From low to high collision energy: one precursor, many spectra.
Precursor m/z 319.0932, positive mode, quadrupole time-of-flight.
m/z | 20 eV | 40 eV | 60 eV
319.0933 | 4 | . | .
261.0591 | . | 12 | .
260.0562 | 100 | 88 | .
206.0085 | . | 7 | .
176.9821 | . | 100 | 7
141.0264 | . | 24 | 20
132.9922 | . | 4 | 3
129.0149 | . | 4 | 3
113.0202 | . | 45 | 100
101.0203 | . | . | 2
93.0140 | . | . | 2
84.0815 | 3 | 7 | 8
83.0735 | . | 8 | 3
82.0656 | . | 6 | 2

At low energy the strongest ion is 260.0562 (C11H12F2NO2S+), but at high energy 113.0202 (C6H3F2+) outgrows it.
Which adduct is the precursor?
[M+H]+
Anyone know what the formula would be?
C13H16F2N2O3S
Give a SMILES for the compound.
CNC(=O)C1CCCCN1S(=O)(=O)c1cccc(F)c1F
